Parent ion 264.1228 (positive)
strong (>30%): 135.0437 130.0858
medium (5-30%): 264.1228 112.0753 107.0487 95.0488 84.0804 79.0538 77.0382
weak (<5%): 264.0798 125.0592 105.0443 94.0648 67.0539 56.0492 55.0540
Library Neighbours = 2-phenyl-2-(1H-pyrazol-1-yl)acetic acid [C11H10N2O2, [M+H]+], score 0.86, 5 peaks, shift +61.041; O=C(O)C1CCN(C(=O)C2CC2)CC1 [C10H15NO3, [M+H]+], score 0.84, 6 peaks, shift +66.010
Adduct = [M+H]+
Formula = C14H17NO4
Precursor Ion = C14H18NO4+
Fragments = 135.0437 C8H7O2+, 130.0858 C6H12NO2+, 107.0487 C7H7O+, 84.0804 C5H10N+, 79.0538 C6H7+
Diagnostic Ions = 84.0804 = tetrahydropyridinium (piperidine type); 77.0382 = phenyl
Smiles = Cc1ccc(O)c(C(=O)N2CCC(C(=O)O)CC2)c1
Instrument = Orbitrap ID-X
Collision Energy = stepped or merged NCE 20/30/60
